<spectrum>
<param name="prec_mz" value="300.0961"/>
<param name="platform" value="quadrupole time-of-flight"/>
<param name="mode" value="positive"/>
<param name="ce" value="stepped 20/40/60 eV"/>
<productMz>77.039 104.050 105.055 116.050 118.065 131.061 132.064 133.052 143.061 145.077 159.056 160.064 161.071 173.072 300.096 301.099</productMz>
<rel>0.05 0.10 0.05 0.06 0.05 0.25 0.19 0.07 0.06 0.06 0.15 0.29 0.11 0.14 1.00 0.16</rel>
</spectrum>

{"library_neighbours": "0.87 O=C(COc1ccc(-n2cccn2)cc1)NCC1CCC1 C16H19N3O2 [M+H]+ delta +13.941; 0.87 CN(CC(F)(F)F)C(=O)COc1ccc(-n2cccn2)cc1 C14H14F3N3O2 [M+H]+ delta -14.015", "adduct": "[M+H]+", "formula": "C13H12F3N3O2", "diagnostic_ions": "77.039 = phenyl", "smiles": "O=C(COc1ccc(-n2cccn2)cc1)NCC(F)(F)F"}
